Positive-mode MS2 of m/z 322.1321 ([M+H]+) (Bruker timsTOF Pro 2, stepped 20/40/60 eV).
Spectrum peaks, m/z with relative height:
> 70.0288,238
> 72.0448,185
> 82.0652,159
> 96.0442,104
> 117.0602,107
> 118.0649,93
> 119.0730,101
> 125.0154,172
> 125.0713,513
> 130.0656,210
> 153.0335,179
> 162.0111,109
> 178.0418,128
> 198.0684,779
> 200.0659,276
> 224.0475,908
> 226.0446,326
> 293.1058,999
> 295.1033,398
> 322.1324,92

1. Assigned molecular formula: C16H20ClN3O2
2. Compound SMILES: O=C(NC1C2CNCC21)N1CCOC(c2ccc(Cl)cc2)C1
